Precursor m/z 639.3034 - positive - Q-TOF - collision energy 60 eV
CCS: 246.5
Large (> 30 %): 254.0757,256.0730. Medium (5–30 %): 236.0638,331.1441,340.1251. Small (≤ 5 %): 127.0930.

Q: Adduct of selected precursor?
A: [2M+Na]+
Q: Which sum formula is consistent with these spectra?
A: C16H24N2O2S
Q: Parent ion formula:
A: C32H48N4NaO4S2+
Q: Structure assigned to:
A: N-{2-[1-(1-methylcyclobutyl)-N-[(5-methylthiophen-2-yl)methyl]formamido]ethyl}acetamide
Q: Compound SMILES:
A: CC(=O)NCCN(Cc1ccc(C)s1)C(=O)C1(C)CCC1
